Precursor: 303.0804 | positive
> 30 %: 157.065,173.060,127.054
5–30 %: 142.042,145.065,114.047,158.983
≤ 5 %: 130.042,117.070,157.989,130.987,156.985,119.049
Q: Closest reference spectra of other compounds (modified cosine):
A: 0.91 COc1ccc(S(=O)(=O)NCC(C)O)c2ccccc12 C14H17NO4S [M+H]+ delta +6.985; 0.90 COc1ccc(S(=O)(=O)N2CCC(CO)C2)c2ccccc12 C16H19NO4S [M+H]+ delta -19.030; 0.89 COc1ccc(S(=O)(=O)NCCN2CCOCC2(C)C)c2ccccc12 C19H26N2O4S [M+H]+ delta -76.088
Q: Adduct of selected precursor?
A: [M+H]+
Q: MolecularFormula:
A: C15H14N2O3S
Q: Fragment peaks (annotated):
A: 157.065 C11H9O+; 145.065 C10H9O+; 142.042 C10H6O+; 127.054 C10H7+; 114.047 C9H6+
Q: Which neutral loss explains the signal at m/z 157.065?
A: C4H6N2O2S
Q: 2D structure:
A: COc1ccc(S(=O)(=O)n2ccnc2C)c2ccccc12
Q: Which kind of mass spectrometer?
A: Bruker timsTOF Pro 2
Q: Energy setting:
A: 40 eV
Q: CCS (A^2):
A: 164.3
